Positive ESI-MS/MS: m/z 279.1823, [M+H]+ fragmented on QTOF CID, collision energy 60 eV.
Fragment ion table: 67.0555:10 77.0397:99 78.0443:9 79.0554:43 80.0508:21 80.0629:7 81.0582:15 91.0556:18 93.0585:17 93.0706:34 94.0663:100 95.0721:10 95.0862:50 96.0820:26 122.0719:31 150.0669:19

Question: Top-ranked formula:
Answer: C14H22N4O2
Question: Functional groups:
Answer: amide, alcohol
Question: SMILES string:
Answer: O=C(NCC1CCCCC1O)C1CCc2[nH]nnc2C1
